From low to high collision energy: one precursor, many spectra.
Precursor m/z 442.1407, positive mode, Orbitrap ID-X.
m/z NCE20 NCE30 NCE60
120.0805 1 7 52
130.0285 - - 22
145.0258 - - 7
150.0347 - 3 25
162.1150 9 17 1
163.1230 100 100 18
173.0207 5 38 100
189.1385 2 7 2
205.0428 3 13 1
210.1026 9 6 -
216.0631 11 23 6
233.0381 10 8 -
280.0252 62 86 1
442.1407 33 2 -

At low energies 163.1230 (C10H15N2+) dominates the spectrum; 173.0207 (C8H4F3O+) does so at high energies.
adduct: [M+H]+
fragments: 280.0252 C10H9F3NO3S+, 233.0381 C11H9N2O2S+, 216.0631 C10H9F3NO+, 205.0428 C10H9N2OS+, 173.0207 C8H4F3O+, 163.1230 C10H15N2+, 162.1150 C10H14N2+, 150.0347 C8H5FNO+
formula: C20H22F3N3O3S
smiles: O=C(NCCS(=O)(=O)N1CCN(c2ccccc2)CC1)c1ccccc1C(F)(F)F
